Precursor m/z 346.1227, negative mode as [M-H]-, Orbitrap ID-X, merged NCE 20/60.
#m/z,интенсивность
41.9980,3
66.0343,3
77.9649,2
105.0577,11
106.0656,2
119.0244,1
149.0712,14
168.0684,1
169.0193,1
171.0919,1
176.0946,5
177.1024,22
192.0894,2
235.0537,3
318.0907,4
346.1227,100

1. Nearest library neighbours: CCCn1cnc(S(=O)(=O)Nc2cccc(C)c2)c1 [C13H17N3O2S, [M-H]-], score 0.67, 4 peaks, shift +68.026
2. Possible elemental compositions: C17H21N3O3S (-1.1 ppm), C12H22ClN7OS (+1.4 ppm), C18H14FN7 (+1.5 ppm), C11H24Cl2FN5O2 (+2.5 ppm), C13H24ClF2NO5 (-3.3 ppm); 35 CHNOPSFCl formulas within 5 ppm
3. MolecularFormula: C17H21N3O3S
4. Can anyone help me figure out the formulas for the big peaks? 318.0907 C15H16N3O3S-; 177.1024 C10H13N2O-; 176.0946 C10H12N2O-; 149.0712 C8H9N2O-; 105.0577 C7H7N-
5. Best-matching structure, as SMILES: CCN1CCCn2cc(S(=O)(=O)Nc3cccc(C)c3)cc2C1=O
6. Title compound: 2-ETHYL-N-(3-METHYLPHENYL)-1-OXO-1H,2H,3H,4H,5H-PYRROLO[1,2-A][1,4]DIAZEPINE-8-SULFONAMIDE
